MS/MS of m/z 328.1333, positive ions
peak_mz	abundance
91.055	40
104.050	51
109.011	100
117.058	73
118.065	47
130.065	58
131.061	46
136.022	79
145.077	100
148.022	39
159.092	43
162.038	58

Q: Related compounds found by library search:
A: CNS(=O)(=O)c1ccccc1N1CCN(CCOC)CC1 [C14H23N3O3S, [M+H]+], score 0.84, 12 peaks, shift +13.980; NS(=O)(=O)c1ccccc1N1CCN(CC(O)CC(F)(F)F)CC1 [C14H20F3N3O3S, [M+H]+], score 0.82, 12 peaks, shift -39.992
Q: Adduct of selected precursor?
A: [M+H]+
Q: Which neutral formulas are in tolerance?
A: C13H19FN5O2P (0.0 ppm), C14H21N3O4S (+2.3 ppm), C14H22ClN5S (-7.4 ppm), C11H25N3O4S2 (-8.0 ppm), C11H17N7O5 (-9.5 ppm); 49 CHNOPSFCl formulas within 10 ppm
Q: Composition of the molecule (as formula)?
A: C14H21N3O4S
Q: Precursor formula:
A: C14H22N3O4S+
Q: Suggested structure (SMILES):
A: CNS(=O)(=O)c1ccccc1N1CCN(CC(=O)OC)CC1
Q: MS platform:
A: Bruker timsTOF Pro 2
Q: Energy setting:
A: 60 eV
Q: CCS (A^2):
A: 169.5
